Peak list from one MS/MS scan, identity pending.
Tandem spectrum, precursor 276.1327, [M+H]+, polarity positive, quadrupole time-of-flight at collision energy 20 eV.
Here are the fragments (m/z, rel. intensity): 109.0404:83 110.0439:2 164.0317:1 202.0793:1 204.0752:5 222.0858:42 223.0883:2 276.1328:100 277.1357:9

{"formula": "C12H16F3N3O", "groups": "amide, pyrazole, trifluoromethyl", "smiles": "N(CCC(F)(F)F)(CC1CC1)C(=O)c1cnn(C)c1"}
